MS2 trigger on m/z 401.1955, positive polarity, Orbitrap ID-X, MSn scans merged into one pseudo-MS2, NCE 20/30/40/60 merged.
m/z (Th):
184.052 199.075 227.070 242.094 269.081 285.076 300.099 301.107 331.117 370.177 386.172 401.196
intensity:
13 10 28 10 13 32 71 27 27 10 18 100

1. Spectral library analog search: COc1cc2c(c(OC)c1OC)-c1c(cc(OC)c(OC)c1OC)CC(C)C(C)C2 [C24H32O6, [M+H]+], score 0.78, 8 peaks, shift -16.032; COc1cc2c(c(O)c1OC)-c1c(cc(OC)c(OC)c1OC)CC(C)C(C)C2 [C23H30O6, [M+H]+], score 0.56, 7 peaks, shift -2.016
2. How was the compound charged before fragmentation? [M+H]+
3. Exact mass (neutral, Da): 400.1886
4. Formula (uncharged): C23H28O6
5. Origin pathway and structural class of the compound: Shikimates and Phenylpropanoids / Lignans / Dibenzocyclooctadienes lignans
6. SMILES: COc1cc2c(c(OC)c1OC)-c1c(cc3c(c1OC)OCO3)CC(C)C(C)C2
7. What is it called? Schisandrin B
8. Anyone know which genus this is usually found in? Schisandra
